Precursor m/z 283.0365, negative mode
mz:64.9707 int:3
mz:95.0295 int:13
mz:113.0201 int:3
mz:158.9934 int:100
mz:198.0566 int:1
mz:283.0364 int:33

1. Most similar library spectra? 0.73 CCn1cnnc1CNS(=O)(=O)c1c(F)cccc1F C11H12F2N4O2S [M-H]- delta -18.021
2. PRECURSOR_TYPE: [M-H]-
3. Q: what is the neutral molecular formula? C12H10F2N2O2S
4. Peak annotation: 158.9934 C6H4FO2S-; 113.0201 C6H3F2-; 95.0295 C6H4F-
5. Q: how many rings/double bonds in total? 8
6. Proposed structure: O=S(=O)(NCc1ccccn1)c1ccc(F)cc1F
7. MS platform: Bruker timsTOF Pro 2
8. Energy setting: 20 eV
9. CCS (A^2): 158.1
